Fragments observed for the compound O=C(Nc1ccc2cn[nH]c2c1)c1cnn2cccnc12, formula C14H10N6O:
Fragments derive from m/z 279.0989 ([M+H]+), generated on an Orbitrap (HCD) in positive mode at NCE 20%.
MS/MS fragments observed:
146.035 (85) 164.046 (100) 178.061 (14) 279.099 (30)
